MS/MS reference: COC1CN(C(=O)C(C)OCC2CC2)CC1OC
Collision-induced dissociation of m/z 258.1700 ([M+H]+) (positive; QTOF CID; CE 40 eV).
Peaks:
**large (above 30% of base peak)** 100.0756 [C5H10NO+] 68.0493 [C4H6N+] 158.1179 [C8H16NO2+] 132.1021 [C6H14NO2+] 126.0912 [C7H12NO+]
**medium (5-30%)** 71.0485 [C4H7O+] 98.0600 [C5H8NO+] 94.0655 [C6H8N+] 74.0603 [C3H8NO+] 101.0601 [C5H9O2+] 100.0386 [C4H6NO2+] 81.0690 [C6H9+]
